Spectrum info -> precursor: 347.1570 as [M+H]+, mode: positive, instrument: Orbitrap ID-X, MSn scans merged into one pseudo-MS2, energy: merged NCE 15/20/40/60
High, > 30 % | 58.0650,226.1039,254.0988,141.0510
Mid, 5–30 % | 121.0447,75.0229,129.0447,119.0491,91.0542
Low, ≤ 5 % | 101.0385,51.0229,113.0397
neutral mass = 346.1493
formula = C19H20F2N2O2
rdbe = 10
groups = amide, benzene ring, aryl fluoride
smiles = CC(C(=O)NC(C)(C)C(=O)Nc1ccccc1)c1c(F)cccc1F
